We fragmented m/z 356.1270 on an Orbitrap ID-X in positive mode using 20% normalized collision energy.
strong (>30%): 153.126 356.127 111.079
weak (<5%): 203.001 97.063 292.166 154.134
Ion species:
[M+H]+
Annotated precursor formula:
C15H22N3O5S+
Formula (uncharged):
C15H21N3O5S
Translate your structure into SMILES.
CCCC(C)c1cc(NS(=O)(=O)c2cc(C(=O)OC)oc2C)n[nH]1
